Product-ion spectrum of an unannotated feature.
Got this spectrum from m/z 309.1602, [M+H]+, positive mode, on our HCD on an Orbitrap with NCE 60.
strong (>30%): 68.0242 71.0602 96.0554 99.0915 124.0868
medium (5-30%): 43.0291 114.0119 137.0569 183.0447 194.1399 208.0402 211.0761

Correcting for [M+H]+, the parent compound comes out at 309.1602 - 1.0073 = 308.1529 Da.
Note: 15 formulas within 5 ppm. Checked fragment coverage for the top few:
C11H22ClFN6O +0.5 ppm, 94%
C12H20N8S -0.8 ppm, 100%
C10H22FN6O2P +1.1 ppm, 94%
C14H21ClN6 +4.2 ppm, 84%
C9H21FN8OS -4.5 ppm, 84%
Of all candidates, C12H20N8S explains the product ions best (-0.8 ppm, RDBE 7).
Assign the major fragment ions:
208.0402 C6H6N7S+, loss of C6H15N
194.1399 C9H16N5+, loss of C3H5N3S
114.0119 C3H4N3S+, loss of C9H17N5
68.0242 C2H2N3+, loss of C10H19N5S
Here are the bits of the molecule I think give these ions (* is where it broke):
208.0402 *Nc1nc(*)nc(-n2cnc(SC)n2)n1
194.1399 *c1nc(NCC)nc(N(CC)CC)n1
114.0119 *n1cnc(SC)n1
68.0242 *c1ncn(*)n1
The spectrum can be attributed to N2,N2,N4-TRIETHYL-6-[3-(METHYLSULFANYL)-1H-1,2,4-TRIAZOL-1-YL]-1,3,5-TRIAZINE-2,4-DIAMINE, C12H20N8S, CCNc1nc(N(CC)CC)nc(-n2cnc(SC)n2)n1.
